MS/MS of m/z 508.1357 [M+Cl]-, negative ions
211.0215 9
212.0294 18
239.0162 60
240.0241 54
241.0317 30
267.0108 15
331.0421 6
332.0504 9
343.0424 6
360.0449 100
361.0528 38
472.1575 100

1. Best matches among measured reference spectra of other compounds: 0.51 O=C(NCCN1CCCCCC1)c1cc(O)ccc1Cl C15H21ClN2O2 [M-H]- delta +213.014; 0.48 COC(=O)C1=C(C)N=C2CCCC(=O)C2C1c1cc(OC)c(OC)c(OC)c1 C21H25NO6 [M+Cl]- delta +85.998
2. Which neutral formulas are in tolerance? C20H35Cl2FNO4P (-0.4 ppm), C28H27NO4S (+0.5 ppm), C19H27F4NO8 (-2.1 ppm), C18H31ClF6NO2P (-4.7 ppm); 129 CHNOPSFCl formulas within 5 ppm
3. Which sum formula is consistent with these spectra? C28H27NO4S
4. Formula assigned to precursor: C28H27ClNO4S-
5. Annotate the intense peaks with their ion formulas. 472.1575 C28H26NO4S-, 361.0528 C21H13O4S-, 331.0421 C20H11O3S-, 239.0162 C14H7O2S-, 211.0215 C13H7OS-
6. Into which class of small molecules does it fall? Organic oxygen compounds > Organooxygen compounds > Carbonyl compounds
7. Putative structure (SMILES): O=C(c1ccc(OCCN2CCCCC2)cc1)c1c(-c2ccc(O)cc2)sc2cc(O)ccc12
8. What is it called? raloxifene
9. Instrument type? Orbitrap ID-X, MSn scans merged into one pseudo-MS2
10. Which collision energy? NCE 15/20/40/60 merged
